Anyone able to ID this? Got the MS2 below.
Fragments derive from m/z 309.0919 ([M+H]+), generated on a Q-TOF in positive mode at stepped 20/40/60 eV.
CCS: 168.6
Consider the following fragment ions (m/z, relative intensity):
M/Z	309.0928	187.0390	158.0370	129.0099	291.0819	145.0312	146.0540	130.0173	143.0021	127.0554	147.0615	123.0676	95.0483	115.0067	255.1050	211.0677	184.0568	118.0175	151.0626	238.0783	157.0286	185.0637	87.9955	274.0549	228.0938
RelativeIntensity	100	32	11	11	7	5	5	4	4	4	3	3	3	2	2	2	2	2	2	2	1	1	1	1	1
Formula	C14H14ClFN4O
Smiles	Nc1ncnc(N2CC(O)CC2c2cccc(F)c2)c1Cl
Name	1-(6-amino-5-chloropyrimidin-4-yl)-5-(3-fluorophenyl)pyrrolidin-3-ol
